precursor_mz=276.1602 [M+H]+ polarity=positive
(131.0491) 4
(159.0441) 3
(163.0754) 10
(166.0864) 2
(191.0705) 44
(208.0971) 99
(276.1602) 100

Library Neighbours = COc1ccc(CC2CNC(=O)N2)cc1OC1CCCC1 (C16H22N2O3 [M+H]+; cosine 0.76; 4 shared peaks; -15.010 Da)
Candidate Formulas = C9H21N7OS (+0.3 ppm), C13H22FNO4 (-1.3 ppm), C16H21NO3 (+2.8 ppm); 4 CHNOPSFCl formulas within 5 ppm
Formula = C16H21NO3
Precursor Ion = C16H22NO3+
Rdbe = 7
Name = Rolipram
Smiles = COc1ccc(C2CNC(=O)C2)cc1OC1CCCC1
Instrument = Orbitrap ID-X
Collision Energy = NCE 20
